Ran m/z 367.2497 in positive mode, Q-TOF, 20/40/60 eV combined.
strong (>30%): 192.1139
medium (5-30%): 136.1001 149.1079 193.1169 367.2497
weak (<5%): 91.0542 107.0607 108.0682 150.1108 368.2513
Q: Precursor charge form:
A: [M+H]+
Q: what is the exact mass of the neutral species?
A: 366.2420
Q: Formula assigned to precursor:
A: C22H31N4O+
Q: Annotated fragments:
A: 192.1139 C10H14N3O+; 149.1079 C9H13N2+; 136.1001 C8H12N2+
Q: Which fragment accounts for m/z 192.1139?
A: C10H14N3O+
Q: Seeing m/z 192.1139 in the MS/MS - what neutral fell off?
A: C12H17N
Q: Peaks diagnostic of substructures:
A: 91.0542 = benzyl/tropylium
Q: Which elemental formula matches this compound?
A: C22H30N4O
Q: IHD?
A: 10
Q: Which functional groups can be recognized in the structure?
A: urea, benzene ring, piperidine, imidazole
Q: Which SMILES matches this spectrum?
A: O=C(NCCc1cn2c(n1)CCCC2)N1CCC(Cc2ccccc2)CC1
